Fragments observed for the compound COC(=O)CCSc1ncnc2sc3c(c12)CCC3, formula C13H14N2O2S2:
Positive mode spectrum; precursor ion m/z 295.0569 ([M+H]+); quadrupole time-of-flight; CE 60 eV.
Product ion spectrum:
104.050  40 | 121.011  58 | 122.015  50 | 123.027  34 | 148.022  82 | 149.029  67 | 153.978  19 | 164.983  63 | 175.033  100 (C9H7N2S+) | 179.994  21 | 182.010  82 | 192.990  87 (C8H5N2S2+) | 207.005  82 (C9H7N2S2+) | 209.018  67
